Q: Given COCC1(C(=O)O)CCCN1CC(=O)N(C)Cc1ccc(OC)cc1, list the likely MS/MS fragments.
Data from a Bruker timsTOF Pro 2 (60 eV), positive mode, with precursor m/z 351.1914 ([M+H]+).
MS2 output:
S, > 30 %: 121.0655. M, 5–30 %: 77.0385, 78.0463, 82.0653, 91.0545, 96.0809, 114.0919. W, ≤ 5 %: 106.0418, 126.0919.
Ion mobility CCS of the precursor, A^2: 180.8
